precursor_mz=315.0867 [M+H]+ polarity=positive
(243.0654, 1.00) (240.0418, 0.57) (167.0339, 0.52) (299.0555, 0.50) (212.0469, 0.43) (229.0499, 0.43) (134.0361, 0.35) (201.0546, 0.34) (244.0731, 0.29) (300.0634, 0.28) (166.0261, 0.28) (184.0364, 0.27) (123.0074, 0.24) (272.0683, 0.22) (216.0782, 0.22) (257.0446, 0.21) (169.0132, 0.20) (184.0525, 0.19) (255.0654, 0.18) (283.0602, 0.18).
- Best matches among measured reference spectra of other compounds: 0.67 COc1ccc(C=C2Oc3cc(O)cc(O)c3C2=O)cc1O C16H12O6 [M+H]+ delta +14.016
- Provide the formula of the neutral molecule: C17H14O6
- Fragmentation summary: 300.0634 C16H12O6+, 299.0555 C16H11O6+, 272.0683 C15H12O5+, 257.0446 C14H9O5+, 255.0654 C15H11O4+, 243.0654 C14H11O4+, 240.0418 C14H8O4+, 134.0361 C8H6O2+
- Classification: Isoflavonoids / O-methylated isoflavonoids
- Biosynthetic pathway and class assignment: Shikimates and Phenylpropanoids; Isoflavonoids
- Inferred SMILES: COc1ccc(-c2coc3cc(O)c(OC)cc3c2=O)cc1O
- What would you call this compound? Odoratin
- Reported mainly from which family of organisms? Fabaceae
- MS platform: Orbitrap ID-X
- CE: NCE 60%
